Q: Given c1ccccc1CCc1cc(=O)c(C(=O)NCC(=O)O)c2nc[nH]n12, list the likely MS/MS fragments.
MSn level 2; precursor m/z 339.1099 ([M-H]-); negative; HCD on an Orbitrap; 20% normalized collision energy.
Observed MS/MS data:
m [5-30%]: m/z 339.1090 [C17H15N4O4-]; 238.0979 [C14H12N3O-]; 100.0038 [C3H2NO3-]
s [above 30% of base peak]: m/z 295.1191 [C16H15N4O2-]
